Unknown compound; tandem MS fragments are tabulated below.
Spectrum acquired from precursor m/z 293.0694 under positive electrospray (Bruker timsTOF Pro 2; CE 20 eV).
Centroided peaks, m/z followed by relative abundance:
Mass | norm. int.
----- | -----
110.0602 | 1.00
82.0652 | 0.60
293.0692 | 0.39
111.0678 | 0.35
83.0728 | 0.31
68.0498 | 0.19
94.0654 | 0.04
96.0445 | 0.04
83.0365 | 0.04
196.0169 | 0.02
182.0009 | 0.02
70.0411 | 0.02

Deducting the [M+H]+ adduct from the precursor gives 293.0694 - 1.0073 = 292.0621 Da.
Accurate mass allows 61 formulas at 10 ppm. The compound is C14H13ClN2O3 (+2.2 ppm, 9 rings plus double bonds).
Diagnostic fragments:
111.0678 C6H9NO+, loss of C8H5ClNO2
110.0602 C6H8NO+, loss of C8H6ClNO2
83.0728 C5H9N+, loss of C9H5ClNO3
82.0652 C5H8N+, loss of C9H6ClNO3
68.0498 C4H6N+, loss of C10H8ClNO3
Matched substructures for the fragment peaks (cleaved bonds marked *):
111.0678 *Cc1c(C)noc1C
110.0602 *Cc1c(C)noc1C
Assigned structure c1(C)noc(C)c1COc1c(Cl)cc(C#N)cc1OC; molecular formula C14H13ClN2O3.
